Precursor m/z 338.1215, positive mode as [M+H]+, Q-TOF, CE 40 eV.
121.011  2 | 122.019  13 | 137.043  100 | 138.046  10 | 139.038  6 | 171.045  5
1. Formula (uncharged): C20H19NO2S
2. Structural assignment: CSc1ccc(CN(C)C(=O)c2cc3ccccc3cc2O)cc1
3. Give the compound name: 3-hydroxy-N-methyl-N-{[4-(methylsulfanyl)phenyl]methyl}naphthalene-2-carboxamide
